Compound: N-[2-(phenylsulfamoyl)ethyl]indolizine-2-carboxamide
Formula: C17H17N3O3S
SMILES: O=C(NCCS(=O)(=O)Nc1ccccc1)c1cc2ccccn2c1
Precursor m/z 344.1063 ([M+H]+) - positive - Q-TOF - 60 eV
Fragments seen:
LOW: 93.0575 [C6H7N+] / 118.0652 [C8H8N+] / 130.0653 | MID: 89.0387 | HIGH: 116.0499 [C8H6N+] / 144.0449 [C9H6NO+]
Ion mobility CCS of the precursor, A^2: 183.6
